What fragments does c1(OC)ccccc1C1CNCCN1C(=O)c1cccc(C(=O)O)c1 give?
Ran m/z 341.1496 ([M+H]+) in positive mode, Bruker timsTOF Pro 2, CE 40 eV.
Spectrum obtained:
[
- 149.0238 | 999
- 192.0662 | 893
- 121.0289 | 131
- 150.0917 | 97
- 118.0656 | 49
- 121.0655 | 43
]
CCS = 183.3
